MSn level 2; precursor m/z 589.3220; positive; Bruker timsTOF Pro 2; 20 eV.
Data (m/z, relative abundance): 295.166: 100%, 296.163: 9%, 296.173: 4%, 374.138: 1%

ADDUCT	[2M+H]+
NEUTRAL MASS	294.1580
FORMULA	C15H22N2O4
PRECURSOR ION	C30H45N4O8+
FRAGMENTS	295.166 C15H23N2O4+
